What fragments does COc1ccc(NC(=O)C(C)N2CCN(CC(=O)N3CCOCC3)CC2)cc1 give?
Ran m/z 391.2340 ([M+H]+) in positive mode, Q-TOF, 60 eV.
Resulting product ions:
125.108 1000 = C7H13N2+ / 98.084 395 = C5H10N2+ / 97.077 384 = C5H9N2+ / 112.100 301 = C6H12N2+ / 82.066 287 = C5H8N+ / 100.076 148 = C5H10NO+ / 83.061 86 = C4H7N2+ / 111.092 71 = C6H11N2+ / 110.084 63 = C6H10N2+ / 84.081 58 = C5H10N+ / 240.172 57 = C12H22N3O2+ / 96.081 55 = C6H10N+ / 150.092 34 = C9H12NO+ / 211.132 32 / 136.076 30 = C8H10NO+ / 94.066 24 = C6H8N+ / 70.066 23 = C4H8N+ / 171.113 22 = C8H15N2O2+ / 88.076 21 = C4H10NO+
